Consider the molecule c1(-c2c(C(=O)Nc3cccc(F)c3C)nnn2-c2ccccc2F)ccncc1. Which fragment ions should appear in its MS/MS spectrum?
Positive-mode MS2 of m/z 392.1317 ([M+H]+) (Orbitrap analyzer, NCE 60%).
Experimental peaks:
213.083,999;210.059,429;120.045,419 = C7H6NO+;211.067,218;212.075,204;80.050,148 = C5H6N+;192.069,138;193.076,122
